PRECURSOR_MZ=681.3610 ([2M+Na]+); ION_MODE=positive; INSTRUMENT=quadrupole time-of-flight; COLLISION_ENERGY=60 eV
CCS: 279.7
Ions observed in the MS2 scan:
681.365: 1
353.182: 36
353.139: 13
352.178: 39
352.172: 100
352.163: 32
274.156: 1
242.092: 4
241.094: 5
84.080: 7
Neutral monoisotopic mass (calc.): 329.1852
Give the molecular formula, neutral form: C17H23N5O2
Precursor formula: C34H46N10NaO4+
Any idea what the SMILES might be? COc1ccccc1C(C)NC(=O)c1cn(C2CCNCC2)nn1
